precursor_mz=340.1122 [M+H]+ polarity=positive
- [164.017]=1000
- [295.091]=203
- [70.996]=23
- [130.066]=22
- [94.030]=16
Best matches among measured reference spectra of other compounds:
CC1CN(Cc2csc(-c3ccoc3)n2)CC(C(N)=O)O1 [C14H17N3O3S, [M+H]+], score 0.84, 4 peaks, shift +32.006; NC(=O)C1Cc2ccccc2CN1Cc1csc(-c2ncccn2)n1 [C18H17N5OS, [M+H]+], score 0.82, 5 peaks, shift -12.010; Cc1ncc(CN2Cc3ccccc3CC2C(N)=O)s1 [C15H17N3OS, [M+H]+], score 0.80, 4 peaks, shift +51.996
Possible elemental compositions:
C26H13N (+0.4 ppm), C18H17N3O2S (+2.3 ppm), C14H23ClFNO3S (-6.5 ppm); 74 CHNOPSFCl formulas within 10 ppm
Candidate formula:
C18H17N3O2S
Q: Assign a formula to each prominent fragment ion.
295.091 C17H15N2OS+, 164.017 C8H6NOS+
Precursor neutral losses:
CH3NO (formamide (or NH3 + CO)) to 295.091
Moieties:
amide; tertiary amine; benzene ring; furan; thiazole
Candidate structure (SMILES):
C1Cc2ccccc2C(C(N)=O)N1Cc1csc(-c2ccoc2)n1
Exam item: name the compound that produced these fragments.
2-{[2-(furan-3-yl)-1,3-thiazol-4-yl]methyl}-1,2,3,4-tetrahydroisoquinoline-1-carboxamide
MS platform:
Bruker timsTOF Pro 2
Collision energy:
40 eV
CCS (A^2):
177.4
